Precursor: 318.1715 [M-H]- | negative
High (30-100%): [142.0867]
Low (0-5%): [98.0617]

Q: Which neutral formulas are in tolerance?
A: C18H25NO4 (+1.3 ppm), C11H22F5N5 (-2.4 ppm), C16H24F3NO2 (+9.0 ppm); 20 CHNOPSFCl formulas within 10 ppm
Q: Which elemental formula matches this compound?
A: C18H25NO4
Q: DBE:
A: 7
Q: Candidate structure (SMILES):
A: CCC(CNC(=O)C1CCOC(C)C1)(C(=O)O)c1ccccc1
Q: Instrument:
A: Bruker timsTOF Pro 2
Q: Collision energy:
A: 20 eV
Q: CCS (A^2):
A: 179.9
